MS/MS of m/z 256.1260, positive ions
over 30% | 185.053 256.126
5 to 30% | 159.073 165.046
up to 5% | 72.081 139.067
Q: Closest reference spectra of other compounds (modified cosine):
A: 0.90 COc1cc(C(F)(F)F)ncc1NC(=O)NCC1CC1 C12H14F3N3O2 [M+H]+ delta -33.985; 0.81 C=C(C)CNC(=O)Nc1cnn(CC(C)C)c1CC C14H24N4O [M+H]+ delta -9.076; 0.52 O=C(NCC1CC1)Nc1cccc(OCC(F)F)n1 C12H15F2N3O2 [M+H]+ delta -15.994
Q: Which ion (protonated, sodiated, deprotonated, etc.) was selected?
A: [M+H]+
Q: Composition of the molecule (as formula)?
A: C12H15F2N3O
Q: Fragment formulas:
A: 185.053 C8H7F2N2O+, 165.046 C8H6FN2O+, 159.073 C7H9F2N2+, 139.067 C7H8FN2+
Q: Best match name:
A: 1-[6-(difluoromethyl)-5-methylpyridin-3-yl]-3-[(1R,2R)-2-methylcyclopropyl]urea
Q: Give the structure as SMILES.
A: N(C(=O)NC1CC1C)c1cnc(C(F)F)c(C)c1
Q: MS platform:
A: Bruker timsTOF Pro 2
Q: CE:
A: 20 eV
Q: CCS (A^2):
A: 158.5
